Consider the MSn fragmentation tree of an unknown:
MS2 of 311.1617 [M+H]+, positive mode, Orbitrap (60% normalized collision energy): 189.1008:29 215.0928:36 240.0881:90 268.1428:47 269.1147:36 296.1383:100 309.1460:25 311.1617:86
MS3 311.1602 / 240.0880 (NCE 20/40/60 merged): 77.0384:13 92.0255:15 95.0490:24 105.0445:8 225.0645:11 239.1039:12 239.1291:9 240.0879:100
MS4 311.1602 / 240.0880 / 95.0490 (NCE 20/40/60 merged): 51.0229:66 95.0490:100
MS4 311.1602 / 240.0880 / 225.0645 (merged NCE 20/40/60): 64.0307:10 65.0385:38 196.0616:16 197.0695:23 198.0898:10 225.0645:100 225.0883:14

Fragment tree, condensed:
C16H19N6O+, minus C4H9N gives C12H10N5O+, minus C6H3N5 gives C6H7O+
C16H19N6O+, minus C4H9N gives C12H10N5O+, minus CH3 gives C11H7N5O+
formula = C16H18N6O
name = N-(4-methoxyphenyl)-6-(pyrrolidin-1-yl)-1H-pyrazolo[3,4-d]pyrimidin-4-amine
smiles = C1CCCN1c1nc(Nc2ccc(OC)cc2)c2cn[nH]c2n1
